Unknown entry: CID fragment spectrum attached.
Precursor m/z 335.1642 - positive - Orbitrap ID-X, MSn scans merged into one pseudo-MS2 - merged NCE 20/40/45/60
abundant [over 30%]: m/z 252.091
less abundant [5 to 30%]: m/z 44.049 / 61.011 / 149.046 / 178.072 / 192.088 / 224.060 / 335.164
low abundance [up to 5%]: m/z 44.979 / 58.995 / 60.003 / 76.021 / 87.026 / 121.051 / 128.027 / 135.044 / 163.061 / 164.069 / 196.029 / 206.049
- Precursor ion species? [M+H]+
- Precursor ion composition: C15H23N6OS+
- Which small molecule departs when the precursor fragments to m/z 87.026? C11H16N6O
- MolecularFormula: C15H22N6OS
- Please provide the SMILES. CCN(CC)C(=O)c1nc(N2CCSCC2)c2cnn(C)c2n1
- Name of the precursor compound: N,N-DIETHYL-1-METHYL-4-(THIOMORPHOLIN-4-YL)-1H-PYRAZOLO[3,4-D]PYRIMIDINE-6-CARBOXAMIDE
